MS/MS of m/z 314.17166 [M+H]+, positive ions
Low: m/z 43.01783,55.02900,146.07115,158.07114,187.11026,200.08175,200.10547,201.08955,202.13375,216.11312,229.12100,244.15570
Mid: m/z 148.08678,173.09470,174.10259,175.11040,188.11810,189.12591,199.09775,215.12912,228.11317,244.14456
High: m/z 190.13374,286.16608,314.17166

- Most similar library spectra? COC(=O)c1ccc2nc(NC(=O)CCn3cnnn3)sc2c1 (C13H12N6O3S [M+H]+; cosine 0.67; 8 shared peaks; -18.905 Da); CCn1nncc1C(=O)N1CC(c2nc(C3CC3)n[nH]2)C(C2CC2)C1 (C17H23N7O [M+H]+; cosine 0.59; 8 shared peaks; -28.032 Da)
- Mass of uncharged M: 313.1651
- Based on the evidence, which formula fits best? C15H19N7O
- Loss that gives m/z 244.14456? CH2N4
- Which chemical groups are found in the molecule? amide; benzene ring; imidazole
- Translate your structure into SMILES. CC(C)c1nc2cc(NC(=O)CCn3cnnn3)ccc2n1C
- Instrument: Orbitrap ID-X, MSn scans merged into one pseudo-MS2
- Energy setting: stepped or merged NCE 15/20/30/40/60
